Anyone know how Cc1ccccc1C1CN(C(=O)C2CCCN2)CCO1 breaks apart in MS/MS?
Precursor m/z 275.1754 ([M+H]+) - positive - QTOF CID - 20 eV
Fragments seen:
above 30% of base peak:
70.0652,178.1233,275.1760
5-30%:
206.1183
